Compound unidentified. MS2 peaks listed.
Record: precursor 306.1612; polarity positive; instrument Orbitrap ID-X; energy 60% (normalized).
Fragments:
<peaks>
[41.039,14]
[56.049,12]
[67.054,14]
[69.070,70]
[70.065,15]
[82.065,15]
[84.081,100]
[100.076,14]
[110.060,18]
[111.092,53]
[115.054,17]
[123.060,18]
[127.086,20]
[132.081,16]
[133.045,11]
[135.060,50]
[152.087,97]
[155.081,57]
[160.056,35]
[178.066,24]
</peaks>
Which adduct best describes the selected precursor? [M+H]+. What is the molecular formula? C16H20FN3O2. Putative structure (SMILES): O=C1NCCCCC1NC(=O)N1CCc2c(F)cccc2C1.
